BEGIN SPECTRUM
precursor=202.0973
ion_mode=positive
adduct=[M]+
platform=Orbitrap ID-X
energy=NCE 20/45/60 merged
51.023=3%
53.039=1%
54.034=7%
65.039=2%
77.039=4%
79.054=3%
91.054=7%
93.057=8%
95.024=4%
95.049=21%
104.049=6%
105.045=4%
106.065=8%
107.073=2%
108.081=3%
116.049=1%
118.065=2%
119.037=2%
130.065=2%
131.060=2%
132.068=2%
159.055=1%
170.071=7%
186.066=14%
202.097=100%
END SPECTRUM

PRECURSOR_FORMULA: C11H12N3O+. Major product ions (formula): 186.066 C10H8N3O+; 170.071 C10H8N3+; 95.024 C4H3N2O+; 79.054 C6H7+; 77.039 C6H5+. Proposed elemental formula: C11H12N3O+. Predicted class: Diazines / Pyridazines and derivatives. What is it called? amezinium. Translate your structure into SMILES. COc1cc(N)cn[n+]1-c1ccccc1.
